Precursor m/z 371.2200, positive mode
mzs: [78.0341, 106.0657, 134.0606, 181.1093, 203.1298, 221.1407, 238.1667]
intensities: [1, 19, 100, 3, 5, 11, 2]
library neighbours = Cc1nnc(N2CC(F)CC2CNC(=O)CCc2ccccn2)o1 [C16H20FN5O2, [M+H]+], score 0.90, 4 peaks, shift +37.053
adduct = [M+H]+
candidate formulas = C19H26N6O2 (+2.7 ppm), C18H36ClFO2S (+5.0 ppm), C18H33F3O2S (-7.1 ppm); 51 CHNOPSFCl formulas within 10 ppm
formula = C19H26N6O2
smiles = C(NC(=O)CCc1ccccn1)C1CC(O)CN1c1cc(N(C)C)ncn1
name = N-{[(2R,4R)-1-[6-(dimethylamino)pyrimidin-4-yl]-4-hydroxypyrrolidin-2-yl]methyl}-3-(pyridin-2-yl)propanamide
instrument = Bruker timsTOF Pro 2
collision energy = 40 eV
ccs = 192.0
